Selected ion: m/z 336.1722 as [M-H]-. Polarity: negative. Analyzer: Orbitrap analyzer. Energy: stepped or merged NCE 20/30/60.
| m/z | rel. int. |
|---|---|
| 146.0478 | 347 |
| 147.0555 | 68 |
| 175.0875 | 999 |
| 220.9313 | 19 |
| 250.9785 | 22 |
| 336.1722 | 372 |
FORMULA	C20H23N3O2
SMILES	c1ccccc1CCCNC(=O)Nc1ccc2c(c1)CC(=O)N2CC
